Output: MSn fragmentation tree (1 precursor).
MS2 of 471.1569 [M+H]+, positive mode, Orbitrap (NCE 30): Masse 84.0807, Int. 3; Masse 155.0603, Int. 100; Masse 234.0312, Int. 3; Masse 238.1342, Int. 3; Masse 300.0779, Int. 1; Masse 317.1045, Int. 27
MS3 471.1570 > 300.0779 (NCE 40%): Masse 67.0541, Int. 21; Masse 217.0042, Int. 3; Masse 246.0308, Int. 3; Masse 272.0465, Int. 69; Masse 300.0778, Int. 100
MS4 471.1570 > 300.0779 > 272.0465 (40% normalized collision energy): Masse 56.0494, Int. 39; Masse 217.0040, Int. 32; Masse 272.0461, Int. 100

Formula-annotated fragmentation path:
C23H22F3N6S+ -(C10H9N3)-> C13H13F3N3S+ -(C2H4)-> C11H9F3N3S+
1. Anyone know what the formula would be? C23H21F3N6S
2. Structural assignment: N#Cc1cc2cc(CN3CCC(Nc4ncnc5sc(CC(F)(F)F)cc45)CC3)ccc2[nH]1
